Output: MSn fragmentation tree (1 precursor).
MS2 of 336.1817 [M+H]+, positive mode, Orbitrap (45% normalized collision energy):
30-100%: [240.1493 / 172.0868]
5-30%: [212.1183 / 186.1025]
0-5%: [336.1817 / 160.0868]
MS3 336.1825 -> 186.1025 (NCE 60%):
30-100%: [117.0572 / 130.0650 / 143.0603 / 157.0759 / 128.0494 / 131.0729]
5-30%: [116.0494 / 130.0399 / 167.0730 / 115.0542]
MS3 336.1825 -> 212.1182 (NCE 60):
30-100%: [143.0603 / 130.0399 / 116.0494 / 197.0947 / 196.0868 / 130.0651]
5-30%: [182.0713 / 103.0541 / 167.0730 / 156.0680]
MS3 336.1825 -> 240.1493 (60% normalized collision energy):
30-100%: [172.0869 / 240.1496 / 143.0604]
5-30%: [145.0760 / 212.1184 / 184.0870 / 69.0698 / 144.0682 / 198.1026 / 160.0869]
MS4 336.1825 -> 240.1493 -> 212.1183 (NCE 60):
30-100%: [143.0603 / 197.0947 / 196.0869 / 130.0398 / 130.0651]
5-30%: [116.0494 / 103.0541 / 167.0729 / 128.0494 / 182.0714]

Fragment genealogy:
C19H22N5O+ -(C8H10N2O)-> C11H12N3+
C19H22N5O+ -(C6H8N2O)-> C13H14N3+
C19H22N5O+ -(C4H4N2O)-> C15H18N3+ -(C2H4)-> C13H14N3+
Neutral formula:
C19H21N5O
Give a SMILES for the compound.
Cc1nnc(N2CCC(COc3cnccn3)CC2)c2ccccc12
Identified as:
1-methyl-4-{4-[(pyrazin-2-yloxy)methyl]piperidin-1-yl}phthalazine
